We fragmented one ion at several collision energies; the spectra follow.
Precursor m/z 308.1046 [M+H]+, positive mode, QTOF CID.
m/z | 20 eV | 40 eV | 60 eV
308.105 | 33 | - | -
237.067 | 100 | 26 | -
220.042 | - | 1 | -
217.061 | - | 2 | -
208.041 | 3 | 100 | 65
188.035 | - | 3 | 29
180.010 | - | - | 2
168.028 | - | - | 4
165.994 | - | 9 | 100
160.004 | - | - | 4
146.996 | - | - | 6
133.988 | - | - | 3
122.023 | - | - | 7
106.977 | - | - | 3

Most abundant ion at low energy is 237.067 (C9H12F3N2S+); at high energy it is 165.994 (C5H3F3NS+).
{"fragments": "237.067 C9H12F3N2S+; 208.041 C8H9F3NS+; 165.994 C5H3F3NS+", "formula": "C12H16F3N3OS", "smiles": "CC(N)C(=O)N1CCCC(c2nc(C(F)(F)F)cs2)C1"}
